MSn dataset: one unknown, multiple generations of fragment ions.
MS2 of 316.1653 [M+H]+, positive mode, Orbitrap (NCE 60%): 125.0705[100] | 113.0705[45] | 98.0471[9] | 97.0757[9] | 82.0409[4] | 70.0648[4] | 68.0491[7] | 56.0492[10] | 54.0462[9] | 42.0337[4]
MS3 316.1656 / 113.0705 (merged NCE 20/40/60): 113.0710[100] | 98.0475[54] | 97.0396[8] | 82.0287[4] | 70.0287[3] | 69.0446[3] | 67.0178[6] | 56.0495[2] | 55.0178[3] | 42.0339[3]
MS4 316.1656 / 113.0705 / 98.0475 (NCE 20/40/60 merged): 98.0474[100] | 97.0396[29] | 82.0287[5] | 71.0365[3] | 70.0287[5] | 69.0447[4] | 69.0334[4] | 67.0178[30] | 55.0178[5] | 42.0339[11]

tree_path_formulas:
C17H22N3O3+, minus C12H13NO2 gives C5H9N2O+, minus CH3 gives C4H6N2O+
{"formula": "C17H21N3O3", "smiles": "Cn1cc(CNC(=O)C2(c3ccccc3)CC(O)C2)c(OC)n1"}
